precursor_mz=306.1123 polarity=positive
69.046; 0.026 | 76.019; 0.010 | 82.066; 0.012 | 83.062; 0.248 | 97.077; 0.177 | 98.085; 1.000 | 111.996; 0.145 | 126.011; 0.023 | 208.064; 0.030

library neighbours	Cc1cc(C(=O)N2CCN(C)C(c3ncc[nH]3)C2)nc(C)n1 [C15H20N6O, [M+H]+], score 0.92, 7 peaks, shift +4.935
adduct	[M+H]+
neutral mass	305.1043
formula	C14H16ClN5O
precursor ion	C14H17ClN5O+
fragments	208.064 C10H11ClN3+, 111.996 C5H3ClN+, 98.085 C5H10N2+, 97.077 C5H9N2+, 83.062 C4H7N2+
groups	amide, tertiary amine, pyridine, piperazine, imidazole, aryl chloride
smiles	CN1CCN(C(=O)c2ccc(Cl)cn2)CC1c1ncc[nH]1
instrument	Bruker timsTOF Pro 2
collision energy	60 eV
ccs	167.9
